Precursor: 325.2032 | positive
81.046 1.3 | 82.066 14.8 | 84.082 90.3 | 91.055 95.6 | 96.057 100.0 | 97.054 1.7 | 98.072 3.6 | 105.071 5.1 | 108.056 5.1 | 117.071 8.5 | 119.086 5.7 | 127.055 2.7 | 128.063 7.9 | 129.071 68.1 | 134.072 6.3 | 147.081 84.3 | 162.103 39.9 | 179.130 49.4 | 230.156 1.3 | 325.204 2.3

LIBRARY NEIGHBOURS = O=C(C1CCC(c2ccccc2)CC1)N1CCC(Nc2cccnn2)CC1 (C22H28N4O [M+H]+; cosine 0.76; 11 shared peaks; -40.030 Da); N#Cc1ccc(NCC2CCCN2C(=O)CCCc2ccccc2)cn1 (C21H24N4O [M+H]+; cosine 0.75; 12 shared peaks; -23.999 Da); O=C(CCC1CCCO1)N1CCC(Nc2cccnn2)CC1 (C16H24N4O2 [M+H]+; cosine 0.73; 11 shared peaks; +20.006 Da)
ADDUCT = [M+H]+
NEUTRAL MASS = 324.1950
CANDIDATE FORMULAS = C11H26ClFN8 (+1.9 ppm), C19H24N4O (+2.8 ppm), C16H28N4OS (-7.6 ppm); 23 CHNOPSFCl formulas within 10 ppm
FORMULA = C19H24N4O
FRAGMENTS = 147.081 C10H11O+; 129.071 C10H9+; 96.057 C4H6N3+; 91.055 C7H7+; 84.082 C5H10N+
RDBE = 10
SMILES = O=C(CCCc1ccccc1)N1CCC(Nc2cccnn2)CC1
INSTRUMENT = Bruker timsTOF Pro 2
COLLISION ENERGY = 40 eV
CCS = 174.3
